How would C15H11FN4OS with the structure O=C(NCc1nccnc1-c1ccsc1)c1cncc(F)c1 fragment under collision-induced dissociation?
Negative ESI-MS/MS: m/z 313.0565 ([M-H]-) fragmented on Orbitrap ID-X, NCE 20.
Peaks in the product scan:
strong (>30%): 139.0306 313.0555
medium (5-30%): 216.0227
weak (<5%): 41.9980 96.0250
